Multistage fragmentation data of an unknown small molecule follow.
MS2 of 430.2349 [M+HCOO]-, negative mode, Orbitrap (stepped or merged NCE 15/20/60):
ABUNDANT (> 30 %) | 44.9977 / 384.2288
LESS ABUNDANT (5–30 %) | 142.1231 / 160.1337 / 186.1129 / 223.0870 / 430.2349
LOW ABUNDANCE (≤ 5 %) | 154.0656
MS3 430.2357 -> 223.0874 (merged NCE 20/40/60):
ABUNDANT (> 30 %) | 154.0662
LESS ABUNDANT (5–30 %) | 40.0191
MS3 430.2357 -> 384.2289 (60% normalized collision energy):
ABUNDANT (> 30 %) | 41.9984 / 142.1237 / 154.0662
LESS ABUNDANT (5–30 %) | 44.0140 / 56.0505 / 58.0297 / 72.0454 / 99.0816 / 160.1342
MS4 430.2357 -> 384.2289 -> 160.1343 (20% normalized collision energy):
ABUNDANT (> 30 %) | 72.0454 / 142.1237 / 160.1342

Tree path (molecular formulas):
C23H32N3O5- -(C9H21NO4)-> C14H11N2O-
C23H32N3O5- -(CH2O2)-> C22H30N3O3- -(C14H12N2O)-> C8H18NO2-
Molecular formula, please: C22H31N3O3
Identify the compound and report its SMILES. CC(NC(=O)NC(CO)CC(O)C(C)(C)C)c1ccc(-c2ccncc2)cc1
